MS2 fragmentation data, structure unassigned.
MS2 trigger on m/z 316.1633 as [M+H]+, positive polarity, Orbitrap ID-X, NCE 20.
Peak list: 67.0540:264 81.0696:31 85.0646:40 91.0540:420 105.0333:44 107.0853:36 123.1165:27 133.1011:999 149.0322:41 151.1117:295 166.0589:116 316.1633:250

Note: [M+H]+ assumed; M = 316.1633 - 1.0073 = 315.1560 Da.
Accurate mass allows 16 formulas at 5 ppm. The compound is C15H20F3N3O (+0.6 ppm, 6 rings plus double bonds).
The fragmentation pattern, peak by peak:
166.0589 C5H7F3N3+, loss of C10H14O
151.1117 C10H15O+, loss of C5H6F3N3
133.1011 C10H13+, loss of C5H8F3N3O
91.0540 C7H7+, loss of C8H14F3N3O
67.0540 C5H7+, loss of C10H14F3N3O
The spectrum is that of 2-cyclohexyl-N-{[4-(trifluoromethyl)-1H-imidazol-2-yl]methyl}cyclopropane-1-carboxamide, C15H20F3N3O, SMILES O=C(NCc1ncc(C(F)(F)F)[nH]1)C1CC1C1CCCCC1.
